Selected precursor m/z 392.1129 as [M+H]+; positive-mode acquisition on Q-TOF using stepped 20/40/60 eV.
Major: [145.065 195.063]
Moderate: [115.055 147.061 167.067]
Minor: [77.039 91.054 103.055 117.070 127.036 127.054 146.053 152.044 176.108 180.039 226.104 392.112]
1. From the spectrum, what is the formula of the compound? C20H19F2NO3S
2. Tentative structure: CN(C(=O)c1ccc(C2(C)CC2(F)F)cc1)C1CS(=O)(=O)c2ccccc21
